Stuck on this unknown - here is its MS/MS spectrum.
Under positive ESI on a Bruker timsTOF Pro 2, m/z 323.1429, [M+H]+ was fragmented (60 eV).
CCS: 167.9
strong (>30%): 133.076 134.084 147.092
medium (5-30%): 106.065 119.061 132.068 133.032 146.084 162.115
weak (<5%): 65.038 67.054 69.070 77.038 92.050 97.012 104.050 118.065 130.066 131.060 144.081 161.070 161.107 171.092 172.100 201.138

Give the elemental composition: C16H22N2O3S. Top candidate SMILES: CCN1CCN(C(=O)CC2CCS(=O)(=O)C2)c2ccccc21. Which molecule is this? 3-[2-(4-ethyl-1,2,3,4-tetrahydroquinoxalin-1-yl)-2-oxoethyl]-1lambda6-thiolane-1,1-dione.
